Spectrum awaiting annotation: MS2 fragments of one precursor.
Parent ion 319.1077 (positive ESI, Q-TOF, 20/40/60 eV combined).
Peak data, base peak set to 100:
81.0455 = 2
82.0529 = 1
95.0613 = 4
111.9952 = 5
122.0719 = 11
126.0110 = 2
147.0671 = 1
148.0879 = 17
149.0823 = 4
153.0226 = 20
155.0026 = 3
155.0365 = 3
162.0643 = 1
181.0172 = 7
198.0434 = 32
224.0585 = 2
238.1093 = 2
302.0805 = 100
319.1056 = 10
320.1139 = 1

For [M+H]+ the neutral molecule weighs 319.1077 - 1.0073 = 318.1004.
formula_candidates=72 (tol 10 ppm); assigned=C14H15ClN6O; error=+2.6 ppm; rdbe=10
With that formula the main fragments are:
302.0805 C14H13ClN5O+, loss of ammonia (H3N)
198.0434 C8H9ClN3O+, loss of C6H7N3
181.0172 C8H6ClN2O+, loss of C6H10N4
153.0226 C7H6ClN2+, loss of C7H10N4O
122.0719 C6H8N3+, loss of C8H8ClN3O
111.9952 C5H3ClN+, loss of C9H13N5O
95.0613 C5H7N2+, loss of C9H9ClN4O
Record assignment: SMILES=NC(=O)c1cnc(N2CCN(c3cnccn3)CC2)c(Cl)c1; formula=C14H15ClN6O
